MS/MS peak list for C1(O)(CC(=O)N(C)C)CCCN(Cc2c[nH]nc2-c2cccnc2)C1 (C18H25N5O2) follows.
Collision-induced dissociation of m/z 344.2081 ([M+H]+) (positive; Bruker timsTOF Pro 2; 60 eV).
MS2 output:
strong (>30%): 96.081 [C6H10N+]
medium (5-30%): 158.072 [C9H8N3+] 141.045 [C9H5N2+] 131.061 [C8H7N2+] 130.066 124.076 [C7H10NO+] 118.053 [C7H6N2+] 103.054 77.038 72.044 [C3H6NO+]
weak (<5%): 140.108 [C8H14NO+] 128.050 104.052 81.057 [C5H7N+] 80.049 [C5H6N+]
CCS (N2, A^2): 178.0
